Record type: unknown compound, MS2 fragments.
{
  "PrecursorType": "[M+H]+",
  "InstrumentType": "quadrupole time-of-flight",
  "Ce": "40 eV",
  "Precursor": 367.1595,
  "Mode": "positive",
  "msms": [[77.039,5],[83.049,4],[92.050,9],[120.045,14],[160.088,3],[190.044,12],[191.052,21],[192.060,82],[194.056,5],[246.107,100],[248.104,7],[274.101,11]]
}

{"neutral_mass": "366.1514", "precursor_ion": "C20H23N4OS+", "formula": "C20H22N4OS", "groups": "amide; thioether; benzene ring", "smiles": "Cc1nnc(SC(C(=O)Nc2ccccc2)C(C)C)n1-c1ccccc1"}
